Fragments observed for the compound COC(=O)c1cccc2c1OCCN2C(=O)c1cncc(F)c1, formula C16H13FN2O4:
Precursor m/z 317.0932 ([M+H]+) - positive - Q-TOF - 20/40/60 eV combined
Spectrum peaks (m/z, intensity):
* 76.019;8
* 96.025;65 <C5H3FN+>
* 124.020;55 <C6H3FNO+>
* 133.053;3
* 257.073;4 <C14H10FN2O2+>
* 285.068;100 <C15H10FN2O3+>
* 317.094;19 <C16H14FN2O4+>
Collision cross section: 176.2
